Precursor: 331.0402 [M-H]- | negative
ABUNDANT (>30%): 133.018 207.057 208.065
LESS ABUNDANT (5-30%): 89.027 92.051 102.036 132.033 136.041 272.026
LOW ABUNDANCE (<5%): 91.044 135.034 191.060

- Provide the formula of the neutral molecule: C15H12N2O5S
- Calculated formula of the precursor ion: C15H11N2O5S-
- What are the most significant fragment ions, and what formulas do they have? 272.026 C13H8N2O3S-, 136.041 C7H6NO2-, 102.036 C7H4N-, 92.051 C6H6N-, 91.044 C6H5N-, 89.027 C6H3N-
- Detected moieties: carboxylic acid, methoxy, aniline nitrogen, nitrile, sulfonamide, benzene ring
- Inferred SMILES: COc1cc(C#N)ccc1S(=O)(=O)Nc1cccc(C(=O)O)c1
- Can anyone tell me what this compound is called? 3-(4-cyano-2-methoxybenzenesulfonamido)benzoic acid
- Instrument: Bruker timsTOF Pro 2
- Which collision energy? 40 eV
- Collision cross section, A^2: 171.2
